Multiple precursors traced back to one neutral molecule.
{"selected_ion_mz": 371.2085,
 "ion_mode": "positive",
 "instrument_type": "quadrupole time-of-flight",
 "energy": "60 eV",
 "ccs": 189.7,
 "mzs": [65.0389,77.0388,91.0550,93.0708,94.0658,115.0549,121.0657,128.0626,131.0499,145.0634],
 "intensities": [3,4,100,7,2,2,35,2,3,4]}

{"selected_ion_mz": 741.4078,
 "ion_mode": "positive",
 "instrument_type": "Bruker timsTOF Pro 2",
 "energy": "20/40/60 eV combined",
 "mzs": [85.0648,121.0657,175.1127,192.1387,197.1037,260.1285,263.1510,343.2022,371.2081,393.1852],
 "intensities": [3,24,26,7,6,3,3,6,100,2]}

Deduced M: 370.2012 from 371.2085 as [M+H]+; 370.2003 from 741.4078 as [2M+H]+.
formula: C20H26N4O3
fragments: from the [M+H]+ precursor, 121.0657 C8H9O+; 93.0708 C7H9+; 91.0550 C7H7+; 77.0388 C6H5+; 65.0389 C5H5+
smiles: COc1ccccc1C1(CNC(=O)c2cn(CC3(C)COC3)nn2)CCC1
